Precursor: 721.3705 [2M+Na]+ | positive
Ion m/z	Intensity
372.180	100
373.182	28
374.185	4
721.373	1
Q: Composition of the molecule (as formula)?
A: C20H23N5O
Q: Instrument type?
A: Bruker timsTOF Pro 2
Q: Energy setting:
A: 20/40/60 eV combined
Q: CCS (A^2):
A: 270.2
